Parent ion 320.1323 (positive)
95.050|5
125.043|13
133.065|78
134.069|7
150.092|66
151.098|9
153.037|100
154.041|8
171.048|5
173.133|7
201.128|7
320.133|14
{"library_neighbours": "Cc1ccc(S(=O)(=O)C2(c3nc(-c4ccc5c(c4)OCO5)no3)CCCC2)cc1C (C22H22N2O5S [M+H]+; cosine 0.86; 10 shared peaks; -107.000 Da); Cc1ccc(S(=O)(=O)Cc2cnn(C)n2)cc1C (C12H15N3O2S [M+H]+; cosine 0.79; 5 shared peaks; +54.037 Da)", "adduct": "[M+H]+", "formula": "C17H21NO3S", "precursor_ion": "C17H22NO3S+", "smiles": "O=S(=O)(c1cc(C)ccc1C)C1(C(=O)NCC#C)CCCC1", "instrument": "Bruker timsTOF Pro 2", "collision_energy": "20 eV", "ccs": "169.6"}
